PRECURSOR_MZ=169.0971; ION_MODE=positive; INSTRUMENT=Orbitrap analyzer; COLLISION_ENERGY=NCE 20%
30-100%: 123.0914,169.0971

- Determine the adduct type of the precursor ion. [M+H]+
- Neutral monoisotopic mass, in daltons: 168.0899
- Which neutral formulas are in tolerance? C8H12N2O2 (-0.3 ppm)
- Formula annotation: C8H12N2O2
- Peak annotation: 123.0914 C7H11N2+
- Which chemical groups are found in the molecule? carboxylic acid, pyrazole
- Putative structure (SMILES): Cn1nc(C)c(CC(=O)O)c1C
